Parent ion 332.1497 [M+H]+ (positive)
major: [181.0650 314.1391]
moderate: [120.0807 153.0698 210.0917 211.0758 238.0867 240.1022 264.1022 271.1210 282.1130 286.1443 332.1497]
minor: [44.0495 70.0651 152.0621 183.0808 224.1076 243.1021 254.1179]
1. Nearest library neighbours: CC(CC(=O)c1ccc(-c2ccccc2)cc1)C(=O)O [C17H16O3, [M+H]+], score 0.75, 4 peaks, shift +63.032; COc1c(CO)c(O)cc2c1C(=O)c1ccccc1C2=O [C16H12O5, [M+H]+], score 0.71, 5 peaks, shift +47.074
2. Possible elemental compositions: C18H21NO5 (+1.4 ppm), C13H24F3NO3S (-1.4 ppm), C19H17N5O (-2.7 ppm), C11H19ClFN9 (-3.5 ppm); 21 CHNOPSFCl formulas within 5 ppm
3. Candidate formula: C18H21NO5
4. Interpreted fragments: 314.1391 C18H20NO4+; 282.1130 C17H16NO3+; 271.1210 C16H17NO3+; 264.1022 C17H14NO2+; 240.1022 C15H14NO2+; 238.0867 C15H12NO2+; 211.0758 C14H11O2+; 181.0650 C13H9O+
5. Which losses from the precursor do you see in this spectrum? H2O (water) to 314.1391
6. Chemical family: Amaryllidaceae alkaloids / Tazettine-type amaryllidaceae alkaloids
7. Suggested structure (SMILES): O1Cc2cc3c(cc2C24C=CC(OC)CC2N(C)CC14O)OCO3
8. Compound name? Tazettine
9. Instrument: Orbitrap ID-X
10. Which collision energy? NCE 20/30/60 merged
